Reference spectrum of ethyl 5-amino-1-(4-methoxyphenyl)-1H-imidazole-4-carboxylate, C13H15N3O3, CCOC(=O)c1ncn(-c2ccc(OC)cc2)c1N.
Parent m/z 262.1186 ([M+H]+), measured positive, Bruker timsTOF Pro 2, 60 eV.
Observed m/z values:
77.039(100%) = C6H5+
91.042(53%)
92.026(54%) = C4H2N3+
107.050(44%) = C7H7O+
118.053(89%)
119.037(22%)
134.061(52%)
144.056(71%) = C8H6N3+
146.050(16%)
149.071(20%)
173.059(33%)
201.053(12%)
